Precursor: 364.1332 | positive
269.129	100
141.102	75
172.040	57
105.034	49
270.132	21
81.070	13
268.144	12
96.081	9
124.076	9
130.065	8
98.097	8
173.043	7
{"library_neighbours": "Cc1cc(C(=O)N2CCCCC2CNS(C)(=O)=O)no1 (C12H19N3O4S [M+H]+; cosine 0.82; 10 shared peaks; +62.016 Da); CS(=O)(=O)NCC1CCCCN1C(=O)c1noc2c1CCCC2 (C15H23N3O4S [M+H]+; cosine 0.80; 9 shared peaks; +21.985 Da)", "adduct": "[M+H]+", "candidate_formulas": "C13H24ClF2NO6 (-0.3 ppm), C17H21N3O4S (+1.8 ppm), C21H13N7 (+7.4 ppm), C13H14F5N7 (+7.8 ppm), C22H21NO2S (-9.3 ppm); 93 CHNOPSFCl formulas within 10 ppm", "formula": "C17H21N3O4S", "precursor_ion": "C17H22N3O4S+", "fragments": "269.129 C16H17N2O2+; 172.040 C10H6NO2+; 141.102 C7H13N2O+; 105.034 C7H5O+; 81.070 C6H9+", "smiles": "CS(=O)(=O)NCC1CCCCN1C(=O)c1cc(-c2ccccc2)on1", "name": "N-{[1-(5-phenyl-1,2-oxazole-3-carbonyl)piperidin-2-yl]methyl}methanesulfonamide", "instrument": "Bruker timsTOF Pro 2", "collision_energy": "40 eV", "ccs": "183.6"}
